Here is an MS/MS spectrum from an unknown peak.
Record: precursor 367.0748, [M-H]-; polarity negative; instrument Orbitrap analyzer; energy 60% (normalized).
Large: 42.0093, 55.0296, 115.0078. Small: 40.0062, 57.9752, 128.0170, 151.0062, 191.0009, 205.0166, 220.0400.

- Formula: C14H17ClN6O2S
- SMILES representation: Cn1nnnc1SCC(=O)Nc1cc(Cl)ccc1N1CCOCC1
